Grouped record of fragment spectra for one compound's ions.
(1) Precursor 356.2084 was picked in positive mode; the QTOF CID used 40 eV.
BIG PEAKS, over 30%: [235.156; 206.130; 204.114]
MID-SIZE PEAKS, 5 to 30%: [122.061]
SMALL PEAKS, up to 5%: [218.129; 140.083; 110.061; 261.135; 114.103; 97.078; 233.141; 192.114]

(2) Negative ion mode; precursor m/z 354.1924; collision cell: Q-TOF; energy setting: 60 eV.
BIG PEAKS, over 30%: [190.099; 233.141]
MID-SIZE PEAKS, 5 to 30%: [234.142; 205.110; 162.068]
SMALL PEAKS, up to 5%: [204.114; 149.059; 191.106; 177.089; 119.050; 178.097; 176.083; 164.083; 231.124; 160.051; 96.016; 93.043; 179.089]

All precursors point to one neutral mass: 355.2011 from 356.2084 as [M+H]+; 355.1997 from 354.1924 as [M-H]-.
FORMULA	C19H25N5O2
FRAGMENTS	from the [M-H]- precursor, 233.141 C12H17N4O-, 205.110 C10H13N4O-, 204.114 C11H14N3O-, 190.099 C10H12N3O-, 162.068 C8H8N3O-
SMILES	Cc1cc(C)c(C(=O)N2CCC(c3cc(O)nc(N4CCCC4)n3)C2)[nH]1
